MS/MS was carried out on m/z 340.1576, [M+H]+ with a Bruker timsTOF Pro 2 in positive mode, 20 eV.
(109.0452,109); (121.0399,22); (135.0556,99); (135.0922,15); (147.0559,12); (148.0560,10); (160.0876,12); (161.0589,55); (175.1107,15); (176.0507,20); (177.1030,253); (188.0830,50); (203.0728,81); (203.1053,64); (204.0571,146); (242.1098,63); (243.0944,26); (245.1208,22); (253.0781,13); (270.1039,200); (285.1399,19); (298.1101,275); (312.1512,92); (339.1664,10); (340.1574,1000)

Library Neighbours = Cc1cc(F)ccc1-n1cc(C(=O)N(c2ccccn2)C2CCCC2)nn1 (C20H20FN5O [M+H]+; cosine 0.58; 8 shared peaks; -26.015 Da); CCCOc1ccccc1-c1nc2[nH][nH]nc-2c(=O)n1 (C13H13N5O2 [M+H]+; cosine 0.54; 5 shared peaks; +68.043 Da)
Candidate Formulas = C18H18FN5O (+2.3 ppm), C21H17N5 (+5.7 ppm), C13H24F2N3O3P (-5.9 ppm), C13H25NO9 (-7.7 ppm); 41 CHNOPSFCl formulas within 10 ppm
Formula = C18H18FN5O
Smiles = CC(C)N(C(=O)c1cn(Cc2cccc(F)c2)nn1)c1cccnc1
